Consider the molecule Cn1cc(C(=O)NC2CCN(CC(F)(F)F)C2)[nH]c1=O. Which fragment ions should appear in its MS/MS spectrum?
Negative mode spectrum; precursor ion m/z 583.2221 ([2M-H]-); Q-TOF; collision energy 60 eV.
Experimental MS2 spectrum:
over 30%: m/z 97.0409 [C4H5N2O-]
5 to 30%: m/z 166.0621 [C7H8N3O2-] 97.0467
CCS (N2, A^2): 232.1
